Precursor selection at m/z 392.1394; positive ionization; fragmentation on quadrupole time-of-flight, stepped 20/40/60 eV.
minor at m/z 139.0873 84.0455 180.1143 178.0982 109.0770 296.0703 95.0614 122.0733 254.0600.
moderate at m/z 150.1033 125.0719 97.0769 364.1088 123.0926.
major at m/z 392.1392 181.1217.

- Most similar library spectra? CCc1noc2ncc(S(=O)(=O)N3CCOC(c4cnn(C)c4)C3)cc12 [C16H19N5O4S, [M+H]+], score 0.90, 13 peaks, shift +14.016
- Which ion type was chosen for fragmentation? [M+H]+
- Suggest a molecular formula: C17H21N5O4S
- Label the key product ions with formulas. 150.1033 C8H12N3+; 125.0719 C6H9N2O+; 97.0769 C5H9N2+
- Output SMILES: C1C(c2cnn(CC)c2)OCCN1S(=O)(=O)c1cnc2onc(CC)c2c1
